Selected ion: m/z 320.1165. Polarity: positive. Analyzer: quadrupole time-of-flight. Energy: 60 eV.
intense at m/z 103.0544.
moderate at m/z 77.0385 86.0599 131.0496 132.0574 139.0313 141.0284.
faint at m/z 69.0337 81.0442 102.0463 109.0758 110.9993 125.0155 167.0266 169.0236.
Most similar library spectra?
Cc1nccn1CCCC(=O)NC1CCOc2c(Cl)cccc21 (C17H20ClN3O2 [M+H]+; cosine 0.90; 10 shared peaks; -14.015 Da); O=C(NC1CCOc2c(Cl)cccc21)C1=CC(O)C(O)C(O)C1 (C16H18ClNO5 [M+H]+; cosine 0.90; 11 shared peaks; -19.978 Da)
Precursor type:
[M+H]+
Neutral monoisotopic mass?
319.1088
Possible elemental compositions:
C16H18ClN3O2 (+1.5 ppm), C15H18N3O3P (+2.0 ppm), C12H16F3N5S (+4.3 ppm), C14H17ClF3N3 (+9.1 ppm); 56 CHNOPSFCl formulas within 10 ppm
So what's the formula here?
C16H18ClN3O2
Structural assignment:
O=C(CCCn1cccn1)NC1CCOc2c(Cl)cccc21
